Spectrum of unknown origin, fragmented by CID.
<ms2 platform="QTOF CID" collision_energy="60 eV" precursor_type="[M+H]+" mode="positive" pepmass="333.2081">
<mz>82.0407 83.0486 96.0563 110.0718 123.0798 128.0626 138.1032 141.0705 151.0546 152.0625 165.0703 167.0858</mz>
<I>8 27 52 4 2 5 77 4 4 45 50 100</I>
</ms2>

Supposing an [M+H]+ ion, M works out to 333.2081 - 1.0073 = 332.2008 Da.
Only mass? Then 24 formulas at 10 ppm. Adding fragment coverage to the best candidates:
C18H25FN4O -1.3 ppm, 86%
C21H24N4 +2.2 ppm, 100%
C11H22F2N10 +3.4 ppm, 99%
C13H28N6O2S +4.1 ppm, 72%
C18H28N4S -8.0 ppm, 86%
Parsimony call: C21H24N4 (+2.2 ppm, RDBE 12) beats C11H22F2N10, which covers the fragments equally but needs more heteroatom kinds.
Consistent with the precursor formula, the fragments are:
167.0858 C13H11+, loss of C8H14N4
165.0703 C13H9+, loss of C8H16N4
152.0625 C12H8+, loss of C9H17N4
138.1032 C7H12N3+, loss of C14H13N
96.0563 C4H6N3+, loss of C17H19N
83.0486 C3H5N3+, loss of C18H20N
82.0407 C3H4N3+, loss of C18H21N
Here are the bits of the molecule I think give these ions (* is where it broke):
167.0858 *Cc1ccc(-c2ccccc2)cc1
165.0703 *Cc1ccc(-c2ccccc2)cc1
152.0625 *c1ccc(-c2ccccc2)cc1
138.1032 *c1nnc2n1CCCCC2
The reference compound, c1ccc(-c2ccc(CNCc3nnc4n3CCCCC4)cc2)cc1, has the formula C21H24N4.
